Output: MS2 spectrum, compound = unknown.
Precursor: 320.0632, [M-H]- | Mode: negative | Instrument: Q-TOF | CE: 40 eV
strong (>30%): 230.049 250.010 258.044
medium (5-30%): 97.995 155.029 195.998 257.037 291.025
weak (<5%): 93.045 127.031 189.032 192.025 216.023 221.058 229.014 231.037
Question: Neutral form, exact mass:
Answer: 321.0703
Question: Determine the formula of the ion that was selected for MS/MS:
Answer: C15H15ClN3OS-
Question: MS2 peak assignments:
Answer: 291.025 C13H10ClN3OS-; 155.029 C6H7N2OS-; 127.031 C7H8Cl-; 97.995 C3H2N2S-
Question: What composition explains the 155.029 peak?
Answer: C6H7N2OS-
Question: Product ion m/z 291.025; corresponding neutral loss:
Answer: C2H5
Question: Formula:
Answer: C15H16ClN3OS
Question: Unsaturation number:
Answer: 9
Question: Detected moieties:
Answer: amide; aniline nitrogen; benzene ring; thiazole; aryl chloride
Question: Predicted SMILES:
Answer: CCNc1nc(C(=O)N2CCc3cc(Cl)ccc3C2)cs1
